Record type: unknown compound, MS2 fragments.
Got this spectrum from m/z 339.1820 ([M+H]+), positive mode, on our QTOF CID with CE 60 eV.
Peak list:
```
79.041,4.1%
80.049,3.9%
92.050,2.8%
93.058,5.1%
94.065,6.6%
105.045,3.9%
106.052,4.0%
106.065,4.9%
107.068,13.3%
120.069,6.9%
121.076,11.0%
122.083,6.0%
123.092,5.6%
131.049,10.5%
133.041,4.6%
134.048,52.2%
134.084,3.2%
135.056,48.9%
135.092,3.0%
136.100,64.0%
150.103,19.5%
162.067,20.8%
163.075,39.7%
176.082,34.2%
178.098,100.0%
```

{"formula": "C19H22N4O2", "smiles": "C(c1cc2ccccc2o1)N(C)C(=O)NCc1ccnc(N(C)C)c1", "name": "3-[(1-benzofuran-2-yl)methyl]-1-{[2-(dimethylamino)pyridin-4-yl]methyl}-3-methylurea"}
